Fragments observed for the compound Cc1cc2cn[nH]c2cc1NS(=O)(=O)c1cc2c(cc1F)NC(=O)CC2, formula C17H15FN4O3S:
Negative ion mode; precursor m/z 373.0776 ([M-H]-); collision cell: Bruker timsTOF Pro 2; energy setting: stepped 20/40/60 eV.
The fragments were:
<peaks>
  <p mz="144.0459" intensity="0.135" label="C9H6NO-"/>
  <p mz="164.0515" intensity="0.120" label="C9H7FNO-"/>
  <p mz="261.0990" intensity="0.213"/>
  <p mz="289.1103" intensity="0.146"/>
  <p mz="296.0634" intensity="0.054" label="C16H11FN3S-"/>
  <p mz="325.0662" intensity="0.151" label="C17H13N2O3S-"/>
  <p mz="353.0725" intensity="0.591" label="C17H13N4O3S-"/>
  <p mz="373.0785" intensity="1.000" label="C17H14FN4O3S-"/>
</peaks>
Ion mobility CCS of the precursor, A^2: 185.7
